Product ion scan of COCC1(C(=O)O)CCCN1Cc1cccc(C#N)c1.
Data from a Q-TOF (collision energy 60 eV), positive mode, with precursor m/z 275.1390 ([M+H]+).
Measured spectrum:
63.023 [2.7] 80.050 [2.2] [C5H6N+] 82.065 [4.3] [C5H8N+] 89.039 [100.0] [C7H5+] 90.034 [5.7] 116.050 [99.9] [C8H6N+]
Ion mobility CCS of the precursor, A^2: 166.5
